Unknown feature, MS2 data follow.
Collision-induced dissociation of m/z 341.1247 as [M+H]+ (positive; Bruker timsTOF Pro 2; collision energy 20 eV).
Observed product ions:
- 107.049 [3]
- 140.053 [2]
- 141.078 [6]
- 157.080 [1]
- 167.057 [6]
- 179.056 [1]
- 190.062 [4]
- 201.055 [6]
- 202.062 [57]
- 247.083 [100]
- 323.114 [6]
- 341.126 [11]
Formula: C17H16N4O4
Smiles: NC(=O)Cn1ccc(NC(=O)c2occc2COc2ccccc2)n1
